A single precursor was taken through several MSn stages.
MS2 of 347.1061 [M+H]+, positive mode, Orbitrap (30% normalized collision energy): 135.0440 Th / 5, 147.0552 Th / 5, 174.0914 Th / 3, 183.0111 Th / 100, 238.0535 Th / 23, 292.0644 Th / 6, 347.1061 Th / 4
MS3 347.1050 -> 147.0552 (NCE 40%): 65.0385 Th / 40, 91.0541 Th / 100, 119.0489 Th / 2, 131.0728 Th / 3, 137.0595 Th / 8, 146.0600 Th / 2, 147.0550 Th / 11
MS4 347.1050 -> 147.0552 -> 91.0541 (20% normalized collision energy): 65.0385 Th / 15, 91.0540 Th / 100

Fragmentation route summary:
C17H19N2O4S+ -(C9H12O3S)-> C8H7N2O+ -(CN2O)-> C7H7+
- Molecular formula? C17H18N2O4S
- Best-matching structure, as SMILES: Cc1cc(OC2CN(S(=O)(=O)c3ccc4c(c3)CCO4)C2)ccn1
